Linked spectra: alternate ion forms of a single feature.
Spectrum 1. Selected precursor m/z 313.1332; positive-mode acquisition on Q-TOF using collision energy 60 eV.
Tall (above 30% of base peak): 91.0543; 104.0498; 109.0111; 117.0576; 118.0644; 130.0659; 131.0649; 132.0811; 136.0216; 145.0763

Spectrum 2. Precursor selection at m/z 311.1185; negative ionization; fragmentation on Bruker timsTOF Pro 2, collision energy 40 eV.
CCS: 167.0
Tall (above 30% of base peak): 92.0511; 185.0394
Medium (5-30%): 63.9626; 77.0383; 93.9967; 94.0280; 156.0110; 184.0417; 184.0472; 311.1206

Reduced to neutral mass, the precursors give 312.1259 from 313.1332 as [M+H]+; 312.1258 from 311.1185 as [M-H]-.
Elemental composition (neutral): C13H20N4O3S. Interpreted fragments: from the [M-H]- precursor, 185.0394 C7H9N2O2S-, 93.9967 CH4NO2S-, 92.0511 C6H6N-, 77.0383 C6H5-, 63.9626 O2S-. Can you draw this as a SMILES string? CNS(=O)(=O)c1ccccc1N1CCN(CC(N)=O)CC1.
